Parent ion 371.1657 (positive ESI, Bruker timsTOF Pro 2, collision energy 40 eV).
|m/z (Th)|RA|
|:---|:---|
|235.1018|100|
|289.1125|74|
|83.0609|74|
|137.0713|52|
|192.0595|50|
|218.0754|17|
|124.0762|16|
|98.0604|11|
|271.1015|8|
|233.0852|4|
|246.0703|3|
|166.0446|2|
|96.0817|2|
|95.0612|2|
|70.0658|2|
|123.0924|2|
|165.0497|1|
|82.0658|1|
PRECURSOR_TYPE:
[M+H]+
Give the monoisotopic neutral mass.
370.1576
What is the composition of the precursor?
C18H23N6OS+
Formula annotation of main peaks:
289.1125 C14H17N4OS+; 235.1018 C11H15N4S+; 192.0595 C9H10N3S+; 137.0713 C7H9N2O+; 83.0609 C4H7N2+
What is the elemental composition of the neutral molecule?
C18H22N6OS
Any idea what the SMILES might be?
Cc1cnn(CCC(=O)N2CCN(c3ncnc4sc(C)cc34)CC2)c1
